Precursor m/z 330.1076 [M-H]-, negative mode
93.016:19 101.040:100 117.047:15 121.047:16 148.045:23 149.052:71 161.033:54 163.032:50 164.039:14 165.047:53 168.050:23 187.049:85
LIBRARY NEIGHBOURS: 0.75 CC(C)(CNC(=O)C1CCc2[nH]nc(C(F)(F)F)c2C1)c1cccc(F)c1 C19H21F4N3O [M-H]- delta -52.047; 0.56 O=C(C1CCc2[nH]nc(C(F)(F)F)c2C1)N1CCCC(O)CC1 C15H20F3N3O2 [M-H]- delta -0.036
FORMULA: C14H16F3N3O3
FRAGMENTS: 187.049 C8H6F3N2-; 161.033 C6H4F3N2-; 149.052 C8H6FN2-; 148.045 C8H5FN2-
SMILES: COC(=O)C1(NC(=O)C2CCc3[nH]nc(C(F)(F)F)c3C2)CC1
INSTRUMENT: Bruker timsTOF Pro 2
COLLISION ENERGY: 60 eV
CCS: 167.4
